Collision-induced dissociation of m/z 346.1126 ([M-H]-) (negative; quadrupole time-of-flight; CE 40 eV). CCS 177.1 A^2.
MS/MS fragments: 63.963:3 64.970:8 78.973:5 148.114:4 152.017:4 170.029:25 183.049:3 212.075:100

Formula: C18H21NO4S
Rings/DBs: 9
Functional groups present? carboxylic acid, sulfonamide, benzene ring
SMILES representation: Cc1cc(C)c(C)c(S(=O)(=O)NCc2ccc(C(=O)O)cc2)c1C
